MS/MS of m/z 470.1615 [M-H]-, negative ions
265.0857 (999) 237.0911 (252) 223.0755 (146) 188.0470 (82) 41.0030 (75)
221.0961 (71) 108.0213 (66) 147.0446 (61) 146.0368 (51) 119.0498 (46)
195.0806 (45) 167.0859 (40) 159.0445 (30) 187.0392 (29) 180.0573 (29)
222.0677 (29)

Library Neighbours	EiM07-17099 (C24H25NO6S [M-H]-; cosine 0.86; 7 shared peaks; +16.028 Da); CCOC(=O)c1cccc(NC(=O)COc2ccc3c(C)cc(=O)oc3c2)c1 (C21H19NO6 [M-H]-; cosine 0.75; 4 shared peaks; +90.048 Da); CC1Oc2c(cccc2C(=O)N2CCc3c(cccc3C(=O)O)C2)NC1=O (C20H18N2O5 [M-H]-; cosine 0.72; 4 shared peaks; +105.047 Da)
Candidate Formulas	C24H21F4N5O (+1.2 ppm), C28H25NO6 (+1.2 ppm), C19H34ClNO8S (-1.3 ppm), C24H29F4NS2 (+2.2 ppm); 128 CHNOPSFCl formulas within 5 ppm
Formula	C28H25NO6
Fragments	265.0857 C17H13O3-, 237.0911 C16H13O2-, 223.0755 C15H11O2-
Rdbe	17
Groups	carboxylic acid, amide, benzene ring
Smiles	Cc1c(Cc2ccccc2)c(=O)oc2cc(OCC(=O)NC(Cc3ccccc3)C(=O)O)ccc12
Instrument	Orbitrap ID-X, MSn scans merged into one pseudo-MS2
Collision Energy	stepped or merged NCE 20/30/40/60
